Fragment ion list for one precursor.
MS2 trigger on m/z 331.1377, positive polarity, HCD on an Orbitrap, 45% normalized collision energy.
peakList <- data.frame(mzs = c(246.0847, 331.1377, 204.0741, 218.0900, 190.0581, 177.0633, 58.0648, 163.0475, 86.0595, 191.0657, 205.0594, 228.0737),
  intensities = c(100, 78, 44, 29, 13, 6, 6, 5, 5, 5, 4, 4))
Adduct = [M+H]+
Precursor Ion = C14H18F3N4O2+
Formula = C14H17F3N4O2
Groups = amide, aniline nitrogen, morpholine, pyrimidine, trifluoromethyl
Smiles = Cc1nc(N2CCOC(C(=O)NC3CC3)C2)cc(C(F)(F)F)n1
